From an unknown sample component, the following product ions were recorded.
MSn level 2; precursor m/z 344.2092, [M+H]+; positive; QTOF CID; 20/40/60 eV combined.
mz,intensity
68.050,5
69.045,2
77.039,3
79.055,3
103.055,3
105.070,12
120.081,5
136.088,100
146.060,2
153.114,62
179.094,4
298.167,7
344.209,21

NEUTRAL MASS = 343.2008
PRECURSOR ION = C18H26N5O2+
FRAGMENTS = 298.167 C16H20N5O+, 153.114 C7H13N4+, 136.088 C7H10N3+, 120.081 C8H10N+, 105.070 C8H9+
NEUTRAL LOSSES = C2H6O (ethanol) to 298.167
DIAGNOSTIC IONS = 77.039 = phenyl
FORMULA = C18H25N5O2
RDBE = 9
GROUPS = urea; benzene ring
SMILES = N(C(=O)NCc1cccc(COCC)c1)C1CCCn2nc(C)nc21
